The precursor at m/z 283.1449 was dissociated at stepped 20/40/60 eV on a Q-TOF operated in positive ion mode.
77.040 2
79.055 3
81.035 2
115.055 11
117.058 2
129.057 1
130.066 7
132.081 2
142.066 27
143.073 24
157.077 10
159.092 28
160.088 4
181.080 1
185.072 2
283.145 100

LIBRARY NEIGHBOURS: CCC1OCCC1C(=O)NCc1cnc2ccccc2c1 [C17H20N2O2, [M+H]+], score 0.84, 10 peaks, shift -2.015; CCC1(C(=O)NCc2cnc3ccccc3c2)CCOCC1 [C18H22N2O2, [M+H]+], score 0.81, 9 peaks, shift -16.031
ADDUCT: [M+H]+
CANDIDATE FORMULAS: C9H20ClFN6O (+1.8 ppm), C17H18N2O2 (+2.8 ppm), C16H23ClO2 (-3.7 ppm); 22 CHNOPSFCl formulas within 10 ppm
FORMULA: C17H18N2O2
SMILES: O=C(NCc1cnc2ccccc2c1)C1CC2CCC1O2
